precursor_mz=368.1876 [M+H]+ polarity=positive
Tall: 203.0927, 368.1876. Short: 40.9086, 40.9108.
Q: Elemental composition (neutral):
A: C20H22FN5O
Q: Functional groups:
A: urea, benzene ring, pyridine, aryl fluoride
Q: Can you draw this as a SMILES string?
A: CC(C)c1nnc2ccc(NC(=O)NC3CC(c4cccc(F)c4)C3)cn12
Q: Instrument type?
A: Orbitrap ID-X
Q: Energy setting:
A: NCE 20%
